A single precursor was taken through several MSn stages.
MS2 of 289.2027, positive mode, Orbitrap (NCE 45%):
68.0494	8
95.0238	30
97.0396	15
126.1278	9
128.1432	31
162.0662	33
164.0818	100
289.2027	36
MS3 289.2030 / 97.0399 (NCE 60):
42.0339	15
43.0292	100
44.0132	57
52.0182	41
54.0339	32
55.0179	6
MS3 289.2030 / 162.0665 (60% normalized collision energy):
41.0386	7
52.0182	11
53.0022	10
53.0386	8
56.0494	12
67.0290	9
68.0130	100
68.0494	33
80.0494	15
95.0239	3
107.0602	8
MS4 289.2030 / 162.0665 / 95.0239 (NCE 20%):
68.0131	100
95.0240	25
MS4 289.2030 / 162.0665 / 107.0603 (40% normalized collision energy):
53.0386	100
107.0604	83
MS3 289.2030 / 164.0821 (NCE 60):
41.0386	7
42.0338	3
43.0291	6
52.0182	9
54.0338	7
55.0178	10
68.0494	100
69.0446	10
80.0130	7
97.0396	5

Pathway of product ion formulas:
C16H25N4O+, minus C8H17N gives C8H8N3O+, minus C2HNO gives C6H7N2+
C16H25N4O+, minus C8H15N gives C8H10N3O+
adduct	[M+H]+
formula	C16H24N4O
smiles	CCC1(C)CCN(C(=O)c2cnc(C3CC3)nc2N)CC1
